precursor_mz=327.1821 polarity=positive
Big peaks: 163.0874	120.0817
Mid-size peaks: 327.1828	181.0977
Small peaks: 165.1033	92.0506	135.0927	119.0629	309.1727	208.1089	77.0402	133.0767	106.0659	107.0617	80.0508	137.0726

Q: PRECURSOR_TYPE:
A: [M+H]+
Q: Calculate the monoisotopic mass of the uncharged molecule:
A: 326.1743
Q: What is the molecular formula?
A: C18H22N4O2
Q: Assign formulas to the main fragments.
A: 165.1033 C9H13N2O+, 163.0874 C9H11N2O+, 135.0927 C8H11N2+, 120.0817 C8H10N+, 92.0506 C6H6N+
Q: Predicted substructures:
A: amide; pyridine; morpholine
Q: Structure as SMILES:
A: Cc1ccc(CCNC(=O)c2cc(N3CCOCC3)ccn2)cn1
Q: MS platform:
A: Bruker timsTOF Pro 2
Q: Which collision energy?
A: 40 eV
Q: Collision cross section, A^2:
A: 177.3
